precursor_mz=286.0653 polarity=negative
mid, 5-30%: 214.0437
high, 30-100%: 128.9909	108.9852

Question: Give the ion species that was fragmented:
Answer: [M-H]-
Question: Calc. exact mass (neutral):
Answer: 287.0724
Question: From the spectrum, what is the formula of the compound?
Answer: C13H15ClFNO3
Question: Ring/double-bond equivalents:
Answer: 6
Question: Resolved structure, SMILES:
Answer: C(=O)(O)CCN(C(=O)c1ccc(Cl)c(F)c1)C(C)C
Question: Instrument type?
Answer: Bruker timsTOF Pro 2
Question: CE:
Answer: 40 eV
Question: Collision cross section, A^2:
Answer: 166.1
